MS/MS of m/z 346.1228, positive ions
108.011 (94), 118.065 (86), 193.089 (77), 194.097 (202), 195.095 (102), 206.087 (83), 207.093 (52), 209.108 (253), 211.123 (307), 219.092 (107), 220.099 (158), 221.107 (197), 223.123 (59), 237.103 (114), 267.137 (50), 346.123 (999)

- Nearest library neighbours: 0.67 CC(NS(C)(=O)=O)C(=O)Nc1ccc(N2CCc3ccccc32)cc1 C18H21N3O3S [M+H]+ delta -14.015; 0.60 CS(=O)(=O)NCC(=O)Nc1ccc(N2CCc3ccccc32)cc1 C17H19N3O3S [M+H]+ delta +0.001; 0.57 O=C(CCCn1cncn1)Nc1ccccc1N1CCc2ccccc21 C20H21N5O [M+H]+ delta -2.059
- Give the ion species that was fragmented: [M+H]+
- Which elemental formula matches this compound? C17H19N3O3S
- List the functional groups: amide; aniline nitrogen; sulfonamide; benzene ring
- Can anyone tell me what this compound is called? N-[2-(2,3-dihydro-1H-indol-1-yl)phenyl]-2-methanesulfonamidoacetamide
- Write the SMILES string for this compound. CS(=O)(=O)NCC(=O)Nc1ccccc1N1CCc2ccccc21
- MS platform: Bruker timsTOF Pro 2
- Which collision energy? stepped 20/40/60 eV
- Collision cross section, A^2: 176.9
